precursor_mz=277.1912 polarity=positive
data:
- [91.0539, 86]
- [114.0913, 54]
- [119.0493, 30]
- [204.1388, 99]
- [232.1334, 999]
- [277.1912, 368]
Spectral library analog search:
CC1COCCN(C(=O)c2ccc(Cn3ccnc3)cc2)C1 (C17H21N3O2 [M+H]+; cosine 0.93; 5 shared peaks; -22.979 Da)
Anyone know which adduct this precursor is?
[M+H]+
Best-fit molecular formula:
C16H24N2O2
Give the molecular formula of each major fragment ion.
232.1334 C14H18NO2+; 204.1388 C13H18NO+; 91.0539 C7H7+
Which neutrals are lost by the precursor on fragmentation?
C2H7N (dimethylamine or ethylamine) to 232.1334
Which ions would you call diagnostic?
91.0539 = benzyl/tropylium
Calc. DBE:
6
Identified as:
dimethyl({[4-(6-methyl-1,4-oxazepane-4-carbonyl)phenyl]methyl})amine
SMILES:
CC1COCCN(C(=O)c2ccc(CN(C)C)cc2)C1
MS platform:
Bruker timsTOF Pro 2
Collision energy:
20 eV
CCS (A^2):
178.1
